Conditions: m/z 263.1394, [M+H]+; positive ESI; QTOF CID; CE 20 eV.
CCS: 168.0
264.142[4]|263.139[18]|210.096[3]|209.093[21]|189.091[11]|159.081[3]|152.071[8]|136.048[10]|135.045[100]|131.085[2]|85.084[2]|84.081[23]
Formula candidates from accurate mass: C14H18N2O3 (+1.5 ppm), C9H19ClN6O (+4.7 ppm), C13H23ClO3 (-5.5 ppm); 13 CHNOPSFCl formulas within 10 ppm
Which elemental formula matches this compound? C14H18N2O3
Which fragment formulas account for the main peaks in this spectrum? 209.093 C10H13N2O3+, 152.071 C8H10NO2+, 135.045 C8H7O2+, 84.081 C5H10N+
Suggested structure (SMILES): O=C(CNCC1CC1)NCc1cccc2c1OCO2
